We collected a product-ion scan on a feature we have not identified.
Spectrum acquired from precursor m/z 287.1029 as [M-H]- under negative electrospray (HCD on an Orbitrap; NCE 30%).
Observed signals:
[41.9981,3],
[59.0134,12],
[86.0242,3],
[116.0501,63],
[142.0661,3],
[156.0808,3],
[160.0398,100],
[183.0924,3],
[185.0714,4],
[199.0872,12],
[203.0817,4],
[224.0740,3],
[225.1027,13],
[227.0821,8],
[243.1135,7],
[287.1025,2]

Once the [M-H]- adduct is accounted for, M = 287.1029 + 1.0073 = 288.1102 Da.
Even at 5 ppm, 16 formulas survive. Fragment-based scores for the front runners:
C9H17N6O3P +0.7 ppm, 89%
C8H13FN8O3 +2.5 ppm, 90%
C15H16N2O4 -2.9 ppm, 99%
C6H15F3N8S +3.2 ppm, 74%
C7H18ClFN6O3 -3.9 ppm, 95%
Consensus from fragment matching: C15H16N2O4 (-2.9 ppm error, RDBE 9).
Annotated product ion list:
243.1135 C14H15N2O2-, loss of carbon dioxide (CO2)
227.0821 C13H11N2O2-, loss of acetic acid (C2H4O2)
225.1027 C14H13N2O-, loss of CH2O3
203.0817 C11H11N2O2-, loss of C4H4O2
199.0872 C12H11N2O-, loss of C3H4O3
116.0501 C8H6N-, loss of C7H9NO4
59.0134 C2H3O2-, loss of C13H12N2O2; acetate or sugar cross-ring ion
Give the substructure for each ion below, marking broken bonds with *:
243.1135 *CC1CN(C(=O)c2cc3ccccc3[nH]2)CCO1
227.0821 *C1CN(C(=O)c2cc3ccccc3[nH]2)CCO1
203.0817 *OCCN(*)C(=O)c1cc2ccccc2[nH]1
199.0872 *CCN(C*)C(=O)c1cc2ccccc2[nH]1
Pretty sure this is O=C(O)CC1CN(C(=O)c2cc3ccccc3[nH]2)CCO1 - formula checks out as C15H16N2O4.
